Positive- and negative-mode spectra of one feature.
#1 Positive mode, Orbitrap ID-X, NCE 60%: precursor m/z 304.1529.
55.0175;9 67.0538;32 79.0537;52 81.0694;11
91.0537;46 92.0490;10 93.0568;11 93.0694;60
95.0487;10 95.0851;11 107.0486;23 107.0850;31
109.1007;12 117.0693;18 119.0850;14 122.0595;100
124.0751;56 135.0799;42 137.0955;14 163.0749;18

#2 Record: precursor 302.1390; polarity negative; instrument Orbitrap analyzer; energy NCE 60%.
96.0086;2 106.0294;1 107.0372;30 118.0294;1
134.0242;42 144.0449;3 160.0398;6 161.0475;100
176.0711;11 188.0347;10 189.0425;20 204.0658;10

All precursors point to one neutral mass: 303.1456 from 304.1529 as [M+H]+; 303.1463 from 302.1390 as [M-H]-.
{"formula": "C17H21NO4", "fragments": "from the [M-H]- precursor, 189.0425 C10H7NO3-, 176.0711 C10H10NO2-, 161.0475 C9H7NO2-, 134.0242 C7H4NO2-, 107.0372 C6H5NO-", "smiles": "COc1ccc(NC(=O)C2CC(=O)OC23CCCCC3)cc1"}
